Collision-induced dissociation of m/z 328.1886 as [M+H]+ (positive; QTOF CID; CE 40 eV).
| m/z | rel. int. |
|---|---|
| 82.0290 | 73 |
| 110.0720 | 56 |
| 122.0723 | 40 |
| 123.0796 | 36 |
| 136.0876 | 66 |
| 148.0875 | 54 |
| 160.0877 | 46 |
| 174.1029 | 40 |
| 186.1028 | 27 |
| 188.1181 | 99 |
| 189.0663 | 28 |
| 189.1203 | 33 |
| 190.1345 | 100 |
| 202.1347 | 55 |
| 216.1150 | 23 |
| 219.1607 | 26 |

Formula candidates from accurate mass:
C16H21N7O (+1.7 ppm), C14H31FNO2PS (+4.9 ppm), C10H26ClN7O3 (+8.4 ppm); 32 CHNOPSFCl formulas within 10 ppm
From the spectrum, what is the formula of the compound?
C16H21N7O
What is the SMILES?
Cn1nncc1C(=O)N1CC(c2nc(C3CC3)n[nH]2)C(C2CC2)C1
